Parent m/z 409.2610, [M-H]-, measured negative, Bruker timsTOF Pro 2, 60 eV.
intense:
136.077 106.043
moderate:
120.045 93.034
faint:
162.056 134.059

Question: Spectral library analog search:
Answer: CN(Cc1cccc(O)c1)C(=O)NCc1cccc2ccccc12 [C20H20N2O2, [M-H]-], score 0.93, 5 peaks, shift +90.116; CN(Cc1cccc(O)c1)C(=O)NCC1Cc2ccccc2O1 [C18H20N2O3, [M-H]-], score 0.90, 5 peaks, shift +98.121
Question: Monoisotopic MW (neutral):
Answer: 410.2682
Question: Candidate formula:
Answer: C24H34N4O2
Question: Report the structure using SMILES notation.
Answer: N(C(=O)N(C)Cc1cccc(O)c1)C(CN(C)C1CCN(C)CC1)c1ccccc1
